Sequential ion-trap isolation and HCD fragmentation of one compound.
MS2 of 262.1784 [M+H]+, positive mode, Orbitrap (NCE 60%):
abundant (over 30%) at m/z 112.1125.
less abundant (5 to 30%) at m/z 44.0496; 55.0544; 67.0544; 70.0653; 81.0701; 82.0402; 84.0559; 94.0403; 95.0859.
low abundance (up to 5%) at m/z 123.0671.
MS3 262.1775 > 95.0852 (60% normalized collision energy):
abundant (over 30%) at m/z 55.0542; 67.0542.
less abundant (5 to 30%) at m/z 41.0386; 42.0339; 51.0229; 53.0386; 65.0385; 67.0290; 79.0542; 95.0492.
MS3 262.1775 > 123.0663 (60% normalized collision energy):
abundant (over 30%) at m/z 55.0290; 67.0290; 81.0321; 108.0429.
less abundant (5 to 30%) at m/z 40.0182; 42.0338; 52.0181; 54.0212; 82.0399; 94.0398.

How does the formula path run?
C12H20N7+ -(C5H9N7)-> C7H11+
What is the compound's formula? C12H19N7. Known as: N-{[1-(methylamino)cyclohexyl]methyl}-[1,2,3,4]tetrazolo[1,5-a]pyrazin-8-amine. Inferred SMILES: CNC1(CNc2nccn3nnnc23)CCCCC1.
